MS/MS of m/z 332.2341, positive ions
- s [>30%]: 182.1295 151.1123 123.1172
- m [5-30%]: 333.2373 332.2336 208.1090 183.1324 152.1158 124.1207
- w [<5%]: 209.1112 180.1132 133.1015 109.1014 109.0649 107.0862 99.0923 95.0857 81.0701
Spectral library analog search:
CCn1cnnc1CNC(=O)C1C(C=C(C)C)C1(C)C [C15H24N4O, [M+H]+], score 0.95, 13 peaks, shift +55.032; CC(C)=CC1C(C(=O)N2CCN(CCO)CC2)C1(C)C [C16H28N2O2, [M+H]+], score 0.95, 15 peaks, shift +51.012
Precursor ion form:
[M+H]+
Q: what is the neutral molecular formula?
C19H29N3O2
Which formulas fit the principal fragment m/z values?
208.1090 C10H14N3O2+, 182.1295 C9H16N3O+, 151.1123 C10H15O+, 123.1172 C9H15+, 81.0701 C6H9+
What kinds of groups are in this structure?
amide, tertiary amine, piperazine
What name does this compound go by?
1-[2,2-dimethyl-3-(2-methylprop-1-en-1-yl)cyclopropanecarbonyl]-4-[(5-methyl-1,2-oxazol-3-yl)methyl]piperazine
Propose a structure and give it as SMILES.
CC(C)=CC1C(C(=O)N2CCN(Cc3cc(C)on3)CC2)C1(C)C
MS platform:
Bruker timsTOF Pro 2
CE:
20 eV
CCS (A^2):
193.8
